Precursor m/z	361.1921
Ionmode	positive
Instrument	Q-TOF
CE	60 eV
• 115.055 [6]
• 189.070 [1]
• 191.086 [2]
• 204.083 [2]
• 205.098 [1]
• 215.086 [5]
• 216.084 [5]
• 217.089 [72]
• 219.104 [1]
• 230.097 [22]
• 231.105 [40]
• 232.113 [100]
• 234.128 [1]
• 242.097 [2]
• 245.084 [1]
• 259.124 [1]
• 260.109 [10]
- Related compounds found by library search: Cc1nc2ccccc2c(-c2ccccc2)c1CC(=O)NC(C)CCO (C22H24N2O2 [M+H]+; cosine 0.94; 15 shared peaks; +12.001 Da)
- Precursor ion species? [M+H]+
- Possible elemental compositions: C11H27F2N6O3P (-0.6 ppm), C12H29FN4O5S (+1.5 ppm), C21H29O3P (-1.7 ppm), C23H24N2O2 (+2.9 ppm), C10H29ClN8O2S (+7.1 ppm); 56 CHNOPSFCl formulas within 10 ppm
- What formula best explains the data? C23H24N2O2
- What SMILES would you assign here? Cc1nc2ccccc2c(-c2ccccc2)c1CC(=O)NCC1CCCO1
